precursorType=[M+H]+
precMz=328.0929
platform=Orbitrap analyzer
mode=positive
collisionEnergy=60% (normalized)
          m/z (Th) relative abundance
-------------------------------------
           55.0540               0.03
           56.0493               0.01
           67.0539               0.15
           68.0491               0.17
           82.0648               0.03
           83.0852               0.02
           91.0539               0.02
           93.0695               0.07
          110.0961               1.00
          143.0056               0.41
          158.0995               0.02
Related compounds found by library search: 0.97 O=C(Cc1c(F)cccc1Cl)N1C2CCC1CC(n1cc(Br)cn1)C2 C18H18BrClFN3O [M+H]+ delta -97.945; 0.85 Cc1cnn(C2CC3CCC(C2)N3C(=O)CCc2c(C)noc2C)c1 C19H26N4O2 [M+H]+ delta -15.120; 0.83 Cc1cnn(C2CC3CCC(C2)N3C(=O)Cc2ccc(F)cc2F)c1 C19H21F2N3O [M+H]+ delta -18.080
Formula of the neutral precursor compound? C16H19ClFNOS
For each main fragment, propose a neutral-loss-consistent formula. 143.0056 C7H5ClF+, 110.0961 C7H12N+, 93.0695 C7H9+, 68.0491 C4H6N+, 67.0539 C5H7+
List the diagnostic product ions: 91.0539 = benzyl/tropylium
Output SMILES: C1CC2CC(SC)CC1N2C(=O)Cc1c(F)cccc1Cl
